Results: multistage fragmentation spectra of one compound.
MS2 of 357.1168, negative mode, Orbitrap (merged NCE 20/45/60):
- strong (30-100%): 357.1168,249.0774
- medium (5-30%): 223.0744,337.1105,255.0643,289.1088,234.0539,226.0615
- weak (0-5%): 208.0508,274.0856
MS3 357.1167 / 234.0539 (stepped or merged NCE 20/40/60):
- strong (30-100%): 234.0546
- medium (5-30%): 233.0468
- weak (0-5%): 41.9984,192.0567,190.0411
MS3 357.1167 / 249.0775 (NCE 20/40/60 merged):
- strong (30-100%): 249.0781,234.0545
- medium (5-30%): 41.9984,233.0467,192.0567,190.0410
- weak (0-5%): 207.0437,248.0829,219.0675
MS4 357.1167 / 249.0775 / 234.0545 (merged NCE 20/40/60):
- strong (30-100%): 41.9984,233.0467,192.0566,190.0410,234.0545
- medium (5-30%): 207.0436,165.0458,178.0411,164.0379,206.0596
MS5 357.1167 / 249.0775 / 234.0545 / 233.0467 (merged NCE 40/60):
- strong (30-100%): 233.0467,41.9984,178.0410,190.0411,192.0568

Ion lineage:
C18H15F2N4O2-, minus C5H9F2O gives C13H6N4O-
C18H15F2N4O2-, minus C4H6F2O gives C14H9N4O-, minus CH3 gives C13H6N4O-, minus H gives C13H5N4O-
What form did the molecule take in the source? [M-H]-
Molecular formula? C18H16F2N4O2
What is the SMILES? Cn1c(=O)[nH]c2ncc(-c3cccc(C(=O)NC4(C(F)F)CC4)c3)cc21
Which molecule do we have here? N-[1-(difluoromethyl)cyclopropyl]-3-{1-methyl-2-oxo-1H,2H,3H-imidazo[4,5-b]pyridin-6-yl}benzamide
